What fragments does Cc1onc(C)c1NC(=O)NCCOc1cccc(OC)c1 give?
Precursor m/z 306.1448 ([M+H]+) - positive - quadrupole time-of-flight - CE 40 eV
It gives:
182.093  100
113.072  68
141.067  28
125.060  14
96.046  9
86.061  7
70.030  5
87.057  3
98.061  3
97.040  3
70.066  3
112.051  2
139.050  2
Collision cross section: 177.2
